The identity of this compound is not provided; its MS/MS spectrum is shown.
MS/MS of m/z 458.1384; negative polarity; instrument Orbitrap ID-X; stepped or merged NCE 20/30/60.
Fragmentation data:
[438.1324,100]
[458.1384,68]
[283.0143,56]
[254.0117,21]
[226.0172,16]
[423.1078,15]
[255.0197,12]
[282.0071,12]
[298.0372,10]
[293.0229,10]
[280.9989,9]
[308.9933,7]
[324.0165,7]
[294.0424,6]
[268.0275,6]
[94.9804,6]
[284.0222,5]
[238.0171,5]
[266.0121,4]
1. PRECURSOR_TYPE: [M-H]-
2. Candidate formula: C22H23ClFN5O3
3. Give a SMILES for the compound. COc1cc2ncnc(Nc3cccc(Cl)c3F)c2cc1OC(=O)N1CCN(C)CC1C
